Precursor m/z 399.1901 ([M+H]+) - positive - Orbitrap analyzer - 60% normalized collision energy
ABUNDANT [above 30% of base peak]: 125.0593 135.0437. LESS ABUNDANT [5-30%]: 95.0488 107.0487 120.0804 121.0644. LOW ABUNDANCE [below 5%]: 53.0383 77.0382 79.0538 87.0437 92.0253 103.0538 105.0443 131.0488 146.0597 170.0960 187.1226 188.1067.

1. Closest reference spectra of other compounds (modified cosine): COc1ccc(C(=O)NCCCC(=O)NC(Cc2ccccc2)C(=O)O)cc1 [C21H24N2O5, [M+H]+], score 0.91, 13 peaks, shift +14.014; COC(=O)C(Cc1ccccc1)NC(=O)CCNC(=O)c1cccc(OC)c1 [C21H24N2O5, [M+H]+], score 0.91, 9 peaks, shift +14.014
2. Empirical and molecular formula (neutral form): C22H26N2O5
3. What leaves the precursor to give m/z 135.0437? C14H20N2O3
4. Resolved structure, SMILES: C(CCC(=O)NC(Cc1ccccc1)C(=O)OC)NC(=O)c1cccc(OC)c1
